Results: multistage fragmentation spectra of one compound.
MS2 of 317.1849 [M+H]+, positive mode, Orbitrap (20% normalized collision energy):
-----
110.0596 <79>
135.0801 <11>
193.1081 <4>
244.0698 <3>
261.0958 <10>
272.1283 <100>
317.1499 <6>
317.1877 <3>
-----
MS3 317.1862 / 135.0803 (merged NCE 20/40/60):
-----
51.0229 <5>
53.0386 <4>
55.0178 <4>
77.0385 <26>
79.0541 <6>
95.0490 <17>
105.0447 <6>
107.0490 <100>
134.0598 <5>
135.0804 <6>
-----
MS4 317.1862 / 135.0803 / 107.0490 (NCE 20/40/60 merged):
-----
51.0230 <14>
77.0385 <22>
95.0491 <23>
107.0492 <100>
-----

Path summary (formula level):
C18H25N2O3+, minus C9H14N2O2 gives C9H11O+, minus C2H4 gives C7H7O+
1. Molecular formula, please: C18H24N2O3
2. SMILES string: CCOc1ccc(CC(=O)NCC(c2ccco2)N(C)C)cc1
